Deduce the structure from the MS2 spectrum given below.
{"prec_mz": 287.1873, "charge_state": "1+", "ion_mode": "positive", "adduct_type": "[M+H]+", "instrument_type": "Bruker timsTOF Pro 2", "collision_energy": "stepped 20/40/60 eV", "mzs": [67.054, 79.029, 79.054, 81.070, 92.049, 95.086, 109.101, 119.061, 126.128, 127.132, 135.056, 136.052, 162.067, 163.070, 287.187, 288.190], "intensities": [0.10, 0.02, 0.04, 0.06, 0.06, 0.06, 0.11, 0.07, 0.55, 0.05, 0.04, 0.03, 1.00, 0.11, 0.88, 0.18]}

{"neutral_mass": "286.1794", "fragments": "162.067 C8H8N3O+; 126.128 C8H16N+; 109.101 C8H13+", "formula": "C16H22N4O", "name": "N-(6-cyclopropylpyridazin-3-yl)-2-azaspiro[3.5]nonane-2-carboxamide", "smiles": "O=C(Nc1ccc(C2CC2)nn1)N1CC2(CCCCC2)C1"}
